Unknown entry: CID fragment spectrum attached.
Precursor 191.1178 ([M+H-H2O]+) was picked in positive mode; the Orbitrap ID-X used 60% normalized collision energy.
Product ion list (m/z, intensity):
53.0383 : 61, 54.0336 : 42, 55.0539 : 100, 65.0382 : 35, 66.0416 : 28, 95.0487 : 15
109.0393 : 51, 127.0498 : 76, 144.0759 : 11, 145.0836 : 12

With [M+H-H2O]+ as the ion type, we get M = 191.1178 + 17.0033 = 208.1211.
Candidate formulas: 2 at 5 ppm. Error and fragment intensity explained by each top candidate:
C11H16N2O2 -0.4 ppm, 71%
Taking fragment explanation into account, C11H16N2O2 ranks highest (-0.4 ppm; RDBE 5).
Going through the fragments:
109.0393 C5H5N2O+, loss of C6H10
55.0539 C4H7+, loss of C7H8N2O
53.0383 C4H5+, loss of C7H10N2O
Compound: 1-cyclohexyl-5-methyl-1H-pyrazole-3-carboxylic acid. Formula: C11H16N2O2. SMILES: Cc1cc(C(=O)O)nn1C1CCCCC1.
